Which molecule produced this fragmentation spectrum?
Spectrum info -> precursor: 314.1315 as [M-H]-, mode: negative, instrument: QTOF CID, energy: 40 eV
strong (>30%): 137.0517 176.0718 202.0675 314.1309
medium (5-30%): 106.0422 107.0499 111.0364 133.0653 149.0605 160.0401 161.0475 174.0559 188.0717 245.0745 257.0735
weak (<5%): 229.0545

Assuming [M-H]-, subtracting the adduct gives 314.1315 + 1.0073 = 315.1388 Da for the neutral.
My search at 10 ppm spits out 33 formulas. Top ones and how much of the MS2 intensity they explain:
C17H18FN3O2 +1.5 ppm, 98%
C14H19F2N3O3 -2.1 ppm, 85%
C12H21N5O3S +7.2 ppm, 94%
Fragment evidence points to C17H18FN3O2; deviation +1.5 ppm, 10 rings plus double bonds.
Proposed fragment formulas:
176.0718 C10H10NO2-, loss of C7H7FN2
174.0559 C10H8NO2-, loss of C7H9FN2
160.0401 C9H6NO2-, loss of C8H11FN2
149.0605 C9H9O2-, loss of C8H8FN3
137.0517 C7H6FN2-, loss of C10H11NO2
111.0364 C5H4FN2-, loss of C12H13NO2
107.0499 C7H7O-, loss of C10H10FN3O
Fragmentation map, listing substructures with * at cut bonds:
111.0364 *N(*)c1ccc(F)cn1
107.0499 *c1ccc(C)c(O)c1
Verdict: Cc1ccc(C(=O)N2CCN(c3ccc(F)cn3)CC2)cc1O (formula C17H18FN3O2).
